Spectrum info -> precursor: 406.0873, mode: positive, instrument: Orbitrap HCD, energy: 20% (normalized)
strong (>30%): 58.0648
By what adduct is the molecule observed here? [M+H]+. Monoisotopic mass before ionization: 405.0800. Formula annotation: C17H20BrN5O2. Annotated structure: o1nc(C(C)(C)NC(=O)c2cc3ccc(Br)cc3[nH]2)nc1CN(C)C.
